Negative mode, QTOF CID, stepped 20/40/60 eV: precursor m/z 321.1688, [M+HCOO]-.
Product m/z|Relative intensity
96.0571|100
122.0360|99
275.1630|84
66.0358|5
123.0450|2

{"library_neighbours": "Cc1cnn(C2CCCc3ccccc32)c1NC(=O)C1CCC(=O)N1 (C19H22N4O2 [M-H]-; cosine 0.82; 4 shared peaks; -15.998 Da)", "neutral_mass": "276.1699", "formula": "C13H20N6O", "rdbe": "7", "groups": "urea; pyrazole", "smiles": "CCC(C)n1ncc(NC(=O)Nc2cc(C)n[nH]2)c1C"}
